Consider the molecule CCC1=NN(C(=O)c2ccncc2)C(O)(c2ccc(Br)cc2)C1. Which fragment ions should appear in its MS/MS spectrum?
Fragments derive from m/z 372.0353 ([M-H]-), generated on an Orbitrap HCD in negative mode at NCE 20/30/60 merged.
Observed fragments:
- INTENSE (above 30% of base peak): 121.0397 [C6H5N2O-], 78.9181 [Br-], 196.9592, 372.0328 [C17H15BrN3O2-], 41.9979 [CNO-], 122.0237 [C6H4NO2-]
- MODERATE (5-30%): 136.0506, 198.9386, 174.0545, 326.0278 [C16H13BrN3-]
- FAINT (below 5%): 249.0011 [C11H10BrN2-]
